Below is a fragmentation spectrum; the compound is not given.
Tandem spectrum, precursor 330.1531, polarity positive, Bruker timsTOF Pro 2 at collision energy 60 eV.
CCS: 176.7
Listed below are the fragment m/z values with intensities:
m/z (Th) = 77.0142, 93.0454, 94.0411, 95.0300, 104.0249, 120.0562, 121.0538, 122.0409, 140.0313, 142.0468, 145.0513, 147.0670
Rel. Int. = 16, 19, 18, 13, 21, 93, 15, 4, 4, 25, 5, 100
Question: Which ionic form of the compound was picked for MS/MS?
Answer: [M+H]+
Question: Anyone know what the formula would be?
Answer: C17H17F2N5
Question: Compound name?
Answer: 5-[4-(2,4-difluorophenyl)-7-methyl-1,4-diazepan-1-yl]pyrazine-2-carbonitrile
Question: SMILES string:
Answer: c1cc(N2CCC(C)N(c3cnc(C#N)cn3)CC2)c(F)cc1F
